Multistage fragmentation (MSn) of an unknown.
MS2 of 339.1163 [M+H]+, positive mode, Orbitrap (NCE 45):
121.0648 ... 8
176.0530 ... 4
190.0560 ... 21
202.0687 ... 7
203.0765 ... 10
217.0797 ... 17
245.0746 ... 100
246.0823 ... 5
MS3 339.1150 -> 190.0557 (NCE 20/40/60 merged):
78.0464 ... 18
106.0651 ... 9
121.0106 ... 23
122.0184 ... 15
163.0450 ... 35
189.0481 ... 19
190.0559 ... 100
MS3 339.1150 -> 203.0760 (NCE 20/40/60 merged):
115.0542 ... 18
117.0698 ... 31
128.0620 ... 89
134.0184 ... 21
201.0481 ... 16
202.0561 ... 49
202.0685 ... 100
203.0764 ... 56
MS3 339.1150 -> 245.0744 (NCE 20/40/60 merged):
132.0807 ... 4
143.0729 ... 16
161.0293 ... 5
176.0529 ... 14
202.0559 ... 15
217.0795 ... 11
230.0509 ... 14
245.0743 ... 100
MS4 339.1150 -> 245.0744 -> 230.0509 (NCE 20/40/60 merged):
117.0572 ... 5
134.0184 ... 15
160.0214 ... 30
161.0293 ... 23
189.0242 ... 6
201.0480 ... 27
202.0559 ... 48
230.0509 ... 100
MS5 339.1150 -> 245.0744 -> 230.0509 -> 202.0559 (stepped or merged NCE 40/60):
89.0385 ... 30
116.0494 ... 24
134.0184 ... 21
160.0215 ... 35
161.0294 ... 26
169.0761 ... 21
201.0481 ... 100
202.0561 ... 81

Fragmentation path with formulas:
C19H19N2O2S+ -(C9H9O2)-> C10H10N2S+
C19H19N2O2S+ -(C6H6O)-> C13H13N2OS+ -(CH3)-> C12H10N2OS+ -(CO)-> C11H10N2S+
Q: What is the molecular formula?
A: C19H18N2O2S
Q: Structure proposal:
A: Cc1nc(-c2ccc(NC(=O)C(C)Oc3ccccc3)cc2)cs1
